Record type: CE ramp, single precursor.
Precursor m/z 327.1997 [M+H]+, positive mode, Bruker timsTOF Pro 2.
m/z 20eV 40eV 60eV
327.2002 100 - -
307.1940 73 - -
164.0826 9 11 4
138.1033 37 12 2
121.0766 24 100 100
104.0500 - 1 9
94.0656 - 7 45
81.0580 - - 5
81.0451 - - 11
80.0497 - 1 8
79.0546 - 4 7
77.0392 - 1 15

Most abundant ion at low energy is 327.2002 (C16H25F2N4O+); at high energy it is 121.0766 (C7H9N2+).
1. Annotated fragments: 307.1940 C16H24FN4O+; 164.0826 C8H10N3O+; 121.0766 C7H9N2+; 94.0656 C6H8N+; 81.0451 C4H5N2+
2. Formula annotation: C16H24F2N4O
3. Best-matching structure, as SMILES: O=C(NCCC1CCC(F)(F)CC1)NC1CCc2[nH]ncc2C1
